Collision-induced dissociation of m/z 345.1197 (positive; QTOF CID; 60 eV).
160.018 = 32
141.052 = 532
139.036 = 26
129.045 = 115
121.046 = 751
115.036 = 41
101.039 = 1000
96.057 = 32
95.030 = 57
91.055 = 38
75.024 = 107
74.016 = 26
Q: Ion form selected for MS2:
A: [M+H]+
Q: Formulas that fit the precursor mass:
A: C14H18F2N4O2S (+1.7 ppm), C8H19Cl2FN10 (-9.0 ppm), C13H26Cl2N2O2S (+9.4 ppm), C10H14F2N10S (+9.5 ppm); 83 CHNOPSFCl formulas within 10 ppm
Q: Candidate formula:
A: C14H18F2N4O2S
Q: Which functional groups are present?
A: sulfonamide; benzene ring; aryl fluoride
Q: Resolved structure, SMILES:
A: CC(c1ccc(F)cc1F)n1cc(CCS(=O)(=O)N(C)C)nn1
